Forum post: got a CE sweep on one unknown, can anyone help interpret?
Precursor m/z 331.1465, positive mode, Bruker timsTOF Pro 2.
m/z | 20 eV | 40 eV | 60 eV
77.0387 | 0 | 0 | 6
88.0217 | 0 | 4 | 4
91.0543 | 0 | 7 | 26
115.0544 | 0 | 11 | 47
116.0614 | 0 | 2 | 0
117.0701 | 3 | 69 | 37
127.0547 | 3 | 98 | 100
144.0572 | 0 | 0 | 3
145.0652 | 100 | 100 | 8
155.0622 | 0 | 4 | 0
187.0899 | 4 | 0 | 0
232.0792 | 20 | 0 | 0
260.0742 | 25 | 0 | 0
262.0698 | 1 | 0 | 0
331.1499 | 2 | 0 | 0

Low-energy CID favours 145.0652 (C10H9O+), whereas high-energy CID favours 127.0547 (C10H7+).
What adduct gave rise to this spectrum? [M+H]+
What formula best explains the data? C18H22N2O2S
Report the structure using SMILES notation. O=C(NCC1CC1)C1CSCN1C(=O)C1CC1c1ccccc1
